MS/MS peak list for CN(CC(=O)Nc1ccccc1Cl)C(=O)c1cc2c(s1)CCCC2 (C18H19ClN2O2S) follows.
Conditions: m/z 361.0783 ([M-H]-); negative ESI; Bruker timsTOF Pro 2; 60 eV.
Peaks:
strong (>30%): 137.0434 [C8H9S-]
medium (5-30%): 109.0117 [C6H5S-] 126.0114 [C6H5ClN-]
weak (<5%): 82.9958 [C4H3S-] 90.0359 [C6H4N-] 118.0300 [C7H4NO-]
